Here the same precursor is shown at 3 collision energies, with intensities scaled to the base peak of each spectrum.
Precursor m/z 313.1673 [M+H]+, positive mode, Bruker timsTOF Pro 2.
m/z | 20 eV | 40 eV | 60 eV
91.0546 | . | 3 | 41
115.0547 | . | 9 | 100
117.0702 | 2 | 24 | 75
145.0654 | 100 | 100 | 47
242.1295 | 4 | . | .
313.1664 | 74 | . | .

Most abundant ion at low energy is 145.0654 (C10H9O+); at high energy it is 115.0547 (C9H7+).
Question: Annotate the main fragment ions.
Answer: 145.0654 C10H9O+; 117.0702 C9H9+; 115.0547 C9H7+; 91.0546 C7H7+
Question: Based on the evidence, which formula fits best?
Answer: C17H20N4O2
Question: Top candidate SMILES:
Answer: Cc1n[nH]c(C2CN(C(=O)c3ccc4c(c3)CCC4)CCO2)n1
